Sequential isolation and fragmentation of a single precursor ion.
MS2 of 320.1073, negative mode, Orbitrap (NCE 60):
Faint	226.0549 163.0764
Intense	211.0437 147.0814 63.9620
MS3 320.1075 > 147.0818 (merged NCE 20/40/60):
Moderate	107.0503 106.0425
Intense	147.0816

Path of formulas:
C15H18N3O3S- -(C5H7N3O2S)-> C10H11O-
1. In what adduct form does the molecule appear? [M-H]-
2. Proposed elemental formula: C15H19N3O3S
3. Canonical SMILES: Cc1n[nH]c(C)c1NS(=O)(=O)c1ccc2c(c1)CC(C)(C)O2
